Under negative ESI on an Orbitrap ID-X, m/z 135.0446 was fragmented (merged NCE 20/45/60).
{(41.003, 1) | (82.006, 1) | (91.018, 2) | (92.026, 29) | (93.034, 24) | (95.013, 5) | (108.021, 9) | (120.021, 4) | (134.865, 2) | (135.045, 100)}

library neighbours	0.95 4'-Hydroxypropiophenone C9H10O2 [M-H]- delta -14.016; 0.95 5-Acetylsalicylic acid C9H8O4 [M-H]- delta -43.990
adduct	[M-H]-
neutral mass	136.0524
candidate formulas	C3H9ClN4 (+2.2 ppm), C8H8O2 (-4.1 ppm)
formula	C8H8O2
fragments	120.021 C7H4O2-; 93.034 C6H5O-; 92.026 C6H4O-
neutral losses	CH3 (a methyl radical) to 120.021
smiles	C(C)(=O)c1ccc(O)cc1
name	4'-Hydroxyacetophenone
main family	Asteraceae
